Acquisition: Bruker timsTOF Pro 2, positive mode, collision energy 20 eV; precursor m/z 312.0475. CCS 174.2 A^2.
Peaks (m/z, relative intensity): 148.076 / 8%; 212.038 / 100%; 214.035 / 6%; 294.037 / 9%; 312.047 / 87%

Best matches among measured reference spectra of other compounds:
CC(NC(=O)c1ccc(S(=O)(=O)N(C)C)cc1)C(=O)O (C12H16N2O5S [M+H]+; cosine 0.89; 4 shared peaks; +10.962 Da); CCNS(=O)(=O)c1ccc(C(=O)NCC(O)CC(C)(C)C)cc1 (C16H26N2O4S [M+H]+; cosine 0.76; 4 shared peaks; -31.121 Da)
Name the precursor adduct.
[M+H]+
From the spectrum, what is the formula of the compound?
C12H13N3O3S2
Which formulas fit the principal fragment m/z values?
294.037 C12H12N3O2S2+; 212.038 C9H10NO3S+
Molecular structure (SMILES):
CN(C)S(=O)(=O)c1ccc(C(=O)Nc2nccs2)cc1
